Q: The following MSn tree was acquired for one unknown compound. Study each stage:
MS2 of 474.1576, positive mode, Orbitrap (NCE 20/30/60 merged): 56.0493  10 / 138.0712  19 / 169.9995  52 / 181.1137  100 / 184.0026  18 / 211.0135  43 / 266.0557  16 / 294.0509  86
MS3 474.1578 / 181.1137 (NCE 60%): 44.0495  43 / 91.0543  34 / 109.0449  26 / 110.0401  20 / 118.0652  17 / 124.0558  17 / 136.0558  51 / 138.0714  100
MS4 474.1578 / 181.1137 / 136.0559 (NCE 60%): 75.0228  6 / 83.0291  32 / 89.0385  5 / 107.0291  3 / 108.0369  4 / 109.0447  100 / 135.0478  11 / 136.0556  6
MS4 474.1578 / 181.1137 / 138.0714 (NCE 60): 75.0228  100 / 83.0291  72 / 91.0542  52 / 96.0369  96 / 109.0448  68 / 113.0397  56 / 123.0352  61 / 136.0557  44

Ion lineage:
C23H23F3N5OS+, minus C13H9F2N3OS gives C10H14FN2+, minus C2H7N gives C8H7FN+
C23H23F3N5OS+, minus C13H9F2N3OS gives C10H14FN2+, minus C2H5N gives C8H9FN+
Which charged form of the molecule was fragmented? [M+H]+
Provide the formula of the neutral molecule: C23H22F3N5OS
Top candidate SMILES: CCc1nc2sc(C(c3ccc(F)c(F)c3)N3CCN(c4ccc(F)cc4)CC3)c(O)n2n1
